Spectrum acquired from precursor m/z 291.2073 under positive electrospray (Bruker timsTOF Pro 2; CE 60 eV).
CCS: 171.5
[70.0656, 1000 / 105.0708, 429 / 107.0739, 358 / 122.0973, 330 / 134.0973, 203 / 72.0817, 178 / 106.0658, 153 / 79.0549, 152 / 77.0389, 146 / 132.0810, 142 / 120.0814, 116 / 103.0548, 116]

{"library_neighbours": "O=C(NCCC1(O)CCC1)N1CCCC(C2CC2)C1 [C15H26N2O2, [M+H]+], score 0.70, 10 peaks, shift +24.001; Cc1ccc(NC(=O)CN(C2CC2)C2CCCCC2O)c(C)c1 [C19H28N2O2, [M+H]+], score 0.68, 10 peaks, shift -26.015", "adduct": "[M+H]+", "formula": "C17H26N2O2", "fragments": "107.0739 C7H9N+; 105.0708 C8H9+; 70.0656 C4H8N+", "diagnostic_ions": "77.0389 = phenyl", "rdbe": "6", "smiles": "Cc1ccc(C)c(NC(=O)CN2CC(C)OCC2(C)C)c1"}
